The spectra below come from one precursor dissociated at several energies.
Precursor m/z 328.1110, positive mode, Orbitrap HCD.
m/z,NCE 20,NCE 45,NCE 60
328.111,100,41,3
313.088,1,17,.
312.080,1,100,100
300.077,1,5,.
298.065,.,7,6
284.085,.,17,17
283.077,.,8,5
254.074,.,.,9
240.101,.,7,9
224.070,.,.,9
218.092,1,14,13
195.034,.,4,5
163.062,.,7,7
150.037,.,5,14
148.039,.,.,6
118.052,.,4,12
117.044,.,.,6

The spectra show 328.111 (C17H18N3O2S+) as the strongest signal at low energy, with 312.080 (C16H14N3O2S+) taking its place at high energy.
ADDUCT: [M+H]+
FRAGMENTS: 313.088 C16H15N3O2S+, 312.080 C16H14N3O2S+, 284.085 C15H14N3OS+
FORMULA: C17H17N3O2S
SMILES: c1(OC)ccc(-c2nnc(SC)n2-c2ccccc2)cc1OC
